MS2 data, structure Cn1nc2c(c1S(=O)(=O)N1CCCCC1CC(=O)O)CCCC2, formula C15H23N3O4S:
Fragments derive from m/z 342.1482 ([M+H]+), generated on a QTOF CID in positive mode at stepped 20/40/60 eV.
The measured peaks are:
67.055 20 C5H7+
77.039 24 C6H5+
81.058 36 C5H7N+
82.066 21 C5H8N+
84.081 153 C5H10N+
93.045 146 C5H5N2+
94.066 129 C6H8N+
95.064 79
107.061 46 C6H7N2+
108.068 47 C6H8N2+
121.077 64 C7H9N2+
135.092 175 C8H11N2+
137.108 257 C8H13N2+
151.087 62
164.038 238 C5H10NO3S+
181.044 41 C8H9N2OS+
199.054 383 C8H11N2O2S+
282.128 592 C13H20N3O2S+
342.149 999 C15H24N3O4S+
Collision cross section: 172.1
